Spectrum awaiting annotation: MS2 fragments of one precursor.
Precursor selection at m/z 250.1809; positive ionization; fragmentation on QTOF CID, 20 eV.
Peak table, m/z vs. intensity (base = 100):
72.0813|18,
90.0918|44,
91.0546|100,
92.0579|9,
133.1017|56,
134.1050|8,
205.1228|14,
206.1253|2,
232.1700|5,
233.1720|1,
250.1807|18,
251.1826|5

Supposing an [M+H]+ ion, M works out to 250.1809 - 1.0073 = 249.1736 Da.
At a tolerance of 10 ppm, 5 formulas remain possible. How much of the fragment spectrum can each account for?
C8H23N7S +0.2 ppm, 12%
C12H24FNO3 -1.6 ppm, 24%
C15H23NO2 +3.0 ppm, 91%
C8H20FN7O +9.2 ppm, 45%
best_formula=C15H23NO2 ppm_error=+3.0 rdbe=5
Fragment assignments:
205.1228 C13H17O2+, loss of dimethylamine or ethylamine (C2H7N)
133.1017 C10H13+, loss of C5H11NO2
91.0546 C7H7+, loss of C8H17NO2; benzyl/tropylium
90.0918 C4H12NO+, loss of C11H12O
72.0813 C4H10N+, loss of C11H14O2
The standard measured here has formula C15H23NO2 and structure CCCC(C(=O)N(CC)CCO)c1ccccc1.
